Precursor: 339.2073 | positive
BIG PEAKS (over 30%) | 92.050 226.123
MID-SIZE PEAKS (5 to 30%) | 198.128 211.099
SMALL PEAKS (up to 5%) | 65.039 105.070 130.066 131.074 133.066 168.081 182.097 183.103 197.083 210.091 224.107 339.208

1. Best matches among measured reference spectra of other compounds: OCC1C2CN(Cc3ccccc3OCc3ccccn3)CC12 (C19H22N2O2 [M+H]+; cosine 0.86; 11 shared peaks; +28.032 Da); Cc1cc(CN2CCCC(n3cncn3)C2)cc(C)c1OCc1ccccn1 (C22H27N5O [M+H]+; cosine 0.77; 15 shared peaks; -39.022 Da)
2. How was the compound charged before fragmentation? [M+H]+
3. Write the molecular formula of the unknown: C21H26N2O2
4. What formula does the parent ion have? C21H27N2O2+
5. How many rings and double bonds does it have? 10
6. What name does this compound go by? [(1R,5S,6R)-3-({3,5-dimethyl-4-[(pyridin-2-yl)methoxy]phenyl}methyl)-3-azabicyclo[3.1.0]hexan-6-yl]methanol
7. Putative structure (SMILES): Cc1cc(CN2CC3C(CO)C3C2)cc(C)c1OCc1ccccn1
8. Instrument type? Bruker timsTOF Pro 2
9. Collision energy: stepped 20/40/60 eV
10. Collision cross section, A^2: 190.9
